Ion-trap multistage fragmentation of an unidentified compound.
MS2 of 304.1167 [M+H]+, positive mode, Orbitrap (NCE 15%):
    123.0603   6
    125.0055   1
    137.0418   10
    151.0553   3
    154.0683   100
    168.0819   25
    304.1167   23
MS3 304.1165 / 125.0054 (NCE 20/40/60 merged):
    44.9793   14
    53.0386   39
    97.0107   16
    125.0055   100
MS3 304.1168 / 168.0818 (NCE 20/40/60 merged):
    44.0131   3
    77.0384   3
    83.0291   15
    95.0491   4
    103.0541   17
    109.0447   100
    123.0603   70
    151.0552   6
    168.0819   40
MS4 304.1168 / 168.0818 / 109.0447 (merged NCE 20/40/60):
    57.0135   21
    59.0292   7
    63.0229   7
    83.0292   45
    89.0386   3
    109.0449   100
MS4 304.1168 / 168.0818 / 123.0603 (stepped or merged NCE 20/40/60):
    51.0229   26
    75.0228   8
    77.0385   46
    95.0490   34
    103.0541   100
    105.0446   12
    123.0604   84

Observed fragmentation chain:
C17H19FNOS+, minus C8H8S gives C9H11FNO+, minus C2H5NO gives C7H6F+
C17H19FNOS+, minus C8H8S gives C9H11FNO+, minus CH3NO gives C8H8F+
Candidate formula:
C17H18FNOS
Putative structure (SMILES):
O=C(CCc1ccccc1F)NCC1(c2ccsc2)CC1
